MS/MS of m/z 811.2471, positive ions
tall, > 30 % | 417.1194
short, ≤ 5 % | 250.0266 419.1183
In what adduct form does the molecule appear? [2M+Na]+. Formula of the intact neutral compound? C15H21F3N4O3S. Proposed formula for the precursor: C30H42F6N8NaO6S2+. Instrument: Bruker timsTOF Pro 2. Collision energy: 40 eV. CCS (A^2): 266.1.
